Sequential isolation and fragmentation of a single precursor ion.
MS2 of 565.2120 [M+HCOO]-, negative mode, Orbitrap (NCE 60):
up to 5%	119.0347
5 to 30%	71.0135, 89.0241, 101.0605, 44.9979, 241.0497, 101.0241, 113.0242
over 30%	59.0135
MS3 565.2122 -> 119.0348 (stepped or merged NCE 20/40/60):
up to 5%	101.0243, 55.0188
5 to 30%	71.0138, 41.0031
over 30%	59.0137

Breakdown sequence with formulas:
C24H37O15- -(C20H30O11)-> C4H7O4-
formula: C23H36O13
np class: Terpenoids; Monoterpenoids
smiles: CC(=O)OCC1(O)C(O)CC2C(COC3OC(CO)C(O)C(O)C3O)=COC(OC(=O)CC(C)C)C21
reported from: Viburnum suspensum
